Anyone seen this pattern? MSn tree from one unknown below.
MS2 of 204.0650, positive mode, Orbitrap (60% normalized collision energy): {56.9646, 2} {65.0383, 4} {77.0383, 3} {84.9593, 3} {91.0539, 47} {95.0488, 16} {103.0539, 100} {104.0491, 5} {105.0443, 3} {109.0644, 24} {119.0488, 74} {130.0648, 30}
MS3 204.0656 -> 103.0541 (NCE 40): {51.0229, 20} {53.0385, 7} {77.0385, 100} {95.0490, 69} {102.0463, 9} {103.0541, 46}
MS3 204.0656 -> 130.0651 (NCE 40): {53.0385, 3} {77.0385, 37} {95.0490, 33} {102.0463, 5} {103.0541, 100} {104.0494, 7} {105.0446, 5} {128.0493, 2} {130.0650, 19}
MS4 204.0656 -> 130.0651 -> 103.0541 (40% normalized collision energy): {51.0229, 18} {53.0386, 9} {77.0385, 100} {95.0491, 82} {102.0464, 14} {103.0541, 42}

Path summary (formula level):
C11H10NO3+ -(C2H2O3)-> C9H8N+ -(CHN)-> C8H7+
Adduct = [M+H]+
Formula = C11H9NO3
Smiles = Cc1ccc(-c2ocnc2C(=O)O)cc1
